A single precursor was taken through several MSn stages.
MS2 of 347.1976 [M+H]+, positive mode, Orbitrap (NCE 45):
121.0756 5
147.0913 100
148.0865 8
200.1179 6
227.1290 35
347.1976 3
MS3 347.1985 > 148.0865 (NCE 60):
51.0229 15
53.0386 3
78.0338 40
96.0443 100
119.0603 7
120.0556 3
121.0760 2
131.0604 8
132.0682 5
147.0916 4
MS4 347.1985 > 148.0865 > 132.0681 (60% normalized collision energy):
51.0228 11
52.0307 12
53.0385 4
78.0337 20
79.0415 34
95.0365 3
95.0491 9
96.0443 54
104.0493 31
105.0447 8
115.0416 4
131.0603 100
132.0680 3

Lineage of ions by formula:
C20H23N6+ -(C12H13N3)-> C8H10N3+ -(H2N)-> C8H8N2+
{"formula": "C20H22N6", "smiles": "Cc1cccc(-c2nnc(C)c(N3CCN(c4ccccn4)CC3)n2)c1", "name": "6-METHYL-3-(3-METHYLPHENYL)-5-[4-(PYRIDIN-2-YL)PIPERAZIN-1-YL]-1,2,4-TRIAZINE"}
